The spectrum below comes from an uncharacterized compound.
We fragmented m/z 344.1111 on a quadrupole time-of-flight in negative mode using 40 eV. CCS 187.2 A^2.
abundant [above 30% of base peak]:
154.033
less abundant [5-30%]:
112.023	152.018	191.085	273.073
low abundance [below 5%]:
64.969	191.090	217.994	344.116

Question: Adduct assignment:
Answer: [M-H]-
Question: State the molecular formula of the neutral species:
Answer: C14H23N3O3S2
Question: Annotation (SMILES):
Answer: CCN1CCCC1CNS(=O)(=O)c1ccc(CNC(C)=O)s1
